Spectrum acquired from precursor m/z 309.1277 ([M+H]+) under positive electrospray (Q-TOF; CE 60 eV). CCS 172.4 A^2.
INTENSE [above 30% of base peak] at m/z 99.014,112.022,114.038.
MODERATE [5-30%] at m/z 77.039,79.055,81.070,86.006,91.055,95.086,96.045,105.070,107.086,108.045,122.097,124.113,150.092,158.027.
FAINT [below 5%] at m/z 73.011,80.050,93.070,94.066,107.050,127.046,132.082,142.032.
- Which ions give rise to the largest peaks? 114.038 C5H8NS+, 112.022 C5H6NS+, 105.070 C8H9+, 99.014 C4H5NS+, 91.055 C7H7+, 81.070 C6H9+, 79.055 C6H7+, 77.039 C6H5+
- Looking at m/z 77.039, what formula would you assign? C6H5+
- Write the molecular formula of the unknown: C15H20N2O3S
- functional_groups: carboxylic acid, amide, pyrrolidine, thiazole
- Structure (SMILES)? CCc1ncc(C(=O)N2C(C(=O)O)CC3CCCCC32)s1
- What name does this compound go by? 1-(2-ethyl-1,3-thiazole-5-carbonyl)-octahydro-1H-indole-2-carboxylic acid
